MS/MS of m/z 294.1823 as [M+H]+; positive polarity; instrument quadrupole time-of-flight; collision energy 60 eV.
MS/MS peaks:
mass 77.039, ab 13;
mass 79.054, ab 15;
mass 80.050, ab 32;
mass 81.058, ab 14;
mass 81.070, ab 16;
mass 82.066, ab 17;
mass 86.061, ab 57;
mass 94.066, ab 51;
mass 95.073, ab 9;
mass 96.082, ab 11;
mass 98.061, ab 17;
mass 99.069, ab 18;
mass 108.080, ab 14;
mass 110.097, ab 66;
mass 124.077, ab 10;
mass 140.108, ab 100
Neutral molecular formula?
C15H23N3O3
Top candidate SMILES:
C1CC(c2nc(CN3CCOC(C4CC4)C3)no2)CCO1
